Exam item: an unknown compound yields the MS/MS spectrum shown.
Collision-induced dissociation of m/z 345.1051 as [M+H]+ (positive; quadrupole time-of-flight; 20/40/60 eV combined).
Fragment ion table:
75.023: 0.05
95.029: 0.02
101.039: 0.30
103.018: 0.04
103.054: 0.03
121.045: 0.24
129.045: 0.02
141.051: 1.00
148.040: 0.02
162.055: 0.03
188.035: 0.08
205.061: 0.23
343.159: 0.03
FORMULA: C18H14F2N2O3
SMILES: C(C)(NC(=O)c1ccc2c(c1)C(=O)N(C)C2=O)c1ccc(F)cc1F
